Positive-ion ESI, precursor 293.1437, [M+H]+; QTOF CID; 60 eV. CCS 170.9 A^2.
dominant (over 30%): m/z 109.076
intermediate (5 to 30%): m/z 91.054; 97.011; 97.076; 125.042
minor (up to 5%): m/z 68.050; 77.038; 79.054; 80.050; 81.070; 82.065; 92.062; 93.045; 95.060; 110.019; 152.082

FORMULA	C14H20N4OS
FRAGMENTS	125.042 C7H9S+, 109.076 C6H9N2+, 97.076 C5H9N2+
SMILES	Cc1cc(CNC(=O)NCc2cnn(C)c2C)c(C)s1
